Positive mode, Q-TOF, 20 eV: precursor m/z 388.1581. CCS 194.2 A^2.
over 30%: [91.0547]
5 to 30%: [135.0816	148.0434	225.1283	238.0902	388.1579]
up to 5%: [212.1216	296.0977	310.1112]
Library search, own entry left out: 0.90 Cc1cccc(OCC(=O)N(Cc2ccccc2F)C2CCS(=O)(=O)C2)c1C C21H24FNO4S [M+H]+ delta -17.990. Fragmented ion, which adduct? [M+H]+. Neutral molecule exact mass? 387.1504. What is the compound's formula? C21H25NO4S. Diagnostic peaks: 91.0547 = benzyl/tropylium. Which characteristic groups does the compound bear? amide; sulfone; benzene ring. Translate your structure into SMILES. c1cccc(CN(C(=O)COc2c(C)cccc2C)C2CCS(=O)(=O)C2)c1.
